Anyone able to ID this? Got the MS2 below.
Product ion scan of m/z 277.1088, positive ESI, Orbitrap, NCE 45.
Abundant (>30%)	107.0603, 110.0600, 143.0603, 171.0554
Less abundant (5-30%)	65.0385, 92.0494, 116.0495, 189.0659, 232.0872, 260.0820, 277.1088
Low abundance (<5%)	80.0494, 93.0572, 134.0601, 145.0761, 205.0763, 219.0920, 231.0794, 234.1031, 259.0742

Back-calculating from [M+H]+, 277.1088 - 1.0073 yields a neutral mass of 276.1015 Da.
Formula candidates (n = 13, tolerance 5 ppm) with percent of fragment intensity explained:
C16H12N4O +1.5 ppm, 96%
C13H13FN4O2 -2.6 ppm, 88%
C14H17N2O2P -4.5 ppm, 88%
Fragment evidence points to C16H12N4O; deviation +1.5 ppm, 13 rings plus double bonds.
Taking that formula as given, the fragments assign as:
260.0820 C16H10N3O+, loss of ammonia (H3N)
259.0742 C16H9N3O+, loss of H4N
93.0572 C6H7N+, loss of C10H6N3O
92.0494 C6H6N+, loss of C10H7N3O
Matched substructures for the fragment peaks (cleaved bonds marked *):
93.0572 *Cc1ccccn1
92.0494 *Cc1ccccn1
Verdict: O=c1c2[nH]c3ccccc3c2cnn1Cc1ccccn1 (formula C16H12N4O).
